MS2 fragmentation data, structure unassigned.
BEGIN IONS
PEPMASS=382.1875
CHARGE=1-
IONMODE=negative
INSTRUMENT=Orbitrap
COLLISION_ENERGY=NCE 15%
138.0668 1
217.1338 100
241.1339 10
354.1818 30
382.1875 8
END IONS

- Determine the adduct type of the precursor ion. [M-H]-
- Neutral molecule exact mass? 383.1957
- Formula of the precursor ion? C20H24N5O3-
- Product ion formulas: 217.1338 C13H17N2O-
- m/z 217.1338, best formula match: C13H17N2O-
- To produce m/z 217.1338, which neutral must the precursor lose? C7H7N3O2
- Composition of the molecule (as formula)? C20H25N5O3
- From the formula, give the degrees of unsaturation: 11
- What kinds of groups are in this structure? amide; benzene ring
- What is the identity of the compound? N-[4-(azepane-1-carbonyl)phenyl]-1-(oxolan-3-yl)-1H-1,2,3-triazole-4-carboxamide
- Output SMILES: O=C(Nc1ccc(C(=O)N2CCCCCC2)cc1)c1cn(C2CCOC2)nn1
